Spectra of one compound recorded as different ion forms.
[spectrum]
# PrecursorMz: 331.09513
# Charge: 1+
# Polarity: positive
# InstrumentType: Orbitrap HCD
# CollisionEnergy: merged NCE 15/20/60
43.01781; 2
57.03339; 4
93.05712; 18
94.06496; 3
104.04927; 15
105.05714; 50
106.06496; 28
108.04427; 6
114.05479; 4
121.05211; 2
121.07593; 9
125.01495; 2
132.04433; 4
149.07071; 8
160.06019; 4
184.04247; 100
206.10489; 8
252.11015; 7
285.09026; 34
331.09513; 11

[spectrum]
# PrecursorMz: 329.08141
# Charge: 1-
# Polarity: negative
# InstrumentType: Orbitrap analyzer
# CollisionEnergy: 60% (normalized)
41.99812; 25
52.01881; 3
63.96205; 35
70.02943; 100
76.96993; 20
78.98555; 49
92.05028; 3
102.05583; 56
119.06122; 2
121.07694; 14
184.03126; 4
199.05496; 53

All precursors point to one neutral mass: 330.0879 from 331.09513 as [M+H]+; 330.0887 from 329.08141 as [M-H]-.
Question: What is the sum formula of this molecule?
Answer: C13H18N2O6S
Question: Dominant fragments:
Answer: from the [M-H]- precursor, 199.05496 C8H11N2O2S-; 102.05583 C4H8NO2-; 78.98555 CH3O2S-; 70.02943 C3H4NO-; 63.96205 O2S-
Question: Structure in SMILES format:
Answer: COC(C)(C(=O)O)C(=O)NCc1ccccc1NS(C)(=O)=O
